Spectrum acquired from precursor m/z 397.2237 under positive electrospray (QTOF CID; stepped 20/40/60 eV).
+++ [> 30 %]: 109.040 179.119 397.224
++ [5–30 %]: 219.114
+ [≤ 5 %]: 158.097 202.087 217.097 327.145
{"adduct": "[M+H]+", "formula": "C22H28N4O3", "smiles": "CCC(CC)n1nc(C(=O)N2CCc3c(cccc3N3CCOC3=O)C2)cc1C"}
